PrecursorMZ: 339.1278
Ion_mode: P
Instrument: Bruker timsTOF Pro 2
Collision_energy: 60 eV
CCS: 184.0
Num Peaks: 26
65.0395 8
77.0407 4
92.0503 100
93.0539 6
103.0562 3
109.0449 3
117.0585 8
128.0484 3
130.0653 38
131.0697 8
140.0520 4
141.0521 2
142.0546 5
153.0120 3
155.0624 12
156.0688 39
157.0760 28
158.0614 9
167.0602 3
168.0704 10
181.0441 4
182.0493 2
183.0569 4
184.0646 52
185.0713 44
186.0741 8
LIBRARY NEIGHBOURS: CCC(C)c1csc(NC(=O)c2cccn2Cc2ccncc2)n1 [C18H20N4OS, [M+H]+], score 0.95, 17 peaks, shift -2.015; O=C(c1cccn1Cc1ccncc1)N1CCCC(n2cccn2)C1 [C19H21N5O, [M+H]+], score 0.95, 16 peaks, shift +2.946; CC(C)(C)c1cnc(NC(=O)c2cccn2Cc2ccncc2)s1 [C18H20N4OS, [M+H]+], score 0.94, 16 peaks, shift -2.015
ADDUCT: [M+H]+
CANDIDATE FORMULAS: C13H21F2N2O4P (-0.5 ppm), C18H18N4OS (+1.2 ppm), C12H20F2N4O3S (-5.6 ppm); 71 CHNOPSFCl formulas within 10 ppm
FORMULA: C18H18N4OS
SMILES: O=C(Nc1nc2c(s1)CCCC2)c1cccn1Cc1ccncc1
